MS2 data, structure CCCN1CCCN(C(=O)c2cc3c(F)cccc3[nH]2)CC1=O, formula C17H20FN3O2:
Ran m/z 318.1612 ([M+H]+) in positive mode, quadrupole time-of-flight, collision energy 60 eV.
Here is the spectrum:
[72.081,22] "C4H10N+" / [86.097,21] "C5H12N+" / [107.029,1000] / [134.041,616] "C8H5FN+" / [148.056,22] / [162.035,390] "C9H5FNO+"
Ion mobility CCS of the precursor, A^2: 175.2
